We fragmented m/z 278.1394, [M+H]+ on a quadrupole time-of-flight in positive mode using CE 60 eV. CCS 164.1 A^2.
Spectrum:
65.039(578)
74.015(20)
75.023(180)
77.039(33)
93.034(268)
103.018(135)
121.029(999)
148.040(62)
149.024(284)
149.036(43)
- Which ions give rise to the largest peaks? 149.024 C8H5O3+; 121.029 C7H5O2+; 65.039 C5H5+
- Provide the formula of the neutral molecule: C15H19NO4
- What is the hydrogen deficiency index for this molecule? 7
- What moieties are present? carboxylic acid; amide; benzene ring
- Structure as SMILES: O=C(c1cccc(C(=O)O)c1)N(CC)CC1CCCO1
